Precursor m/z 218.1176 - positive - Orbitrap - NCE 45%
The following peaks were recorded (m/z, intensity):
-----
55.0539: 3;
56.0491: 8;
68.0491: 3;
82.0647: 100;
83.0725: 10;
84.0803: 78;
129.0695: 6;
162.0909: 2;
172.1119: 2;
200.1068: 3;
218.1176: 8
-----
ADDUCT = [M+H]+
FORMULA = C13H15NO2
SMILES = O=C1C=C2C=CC3CC2(O1)C1CCCCN31
MAIN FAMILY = Phyllanthaceae
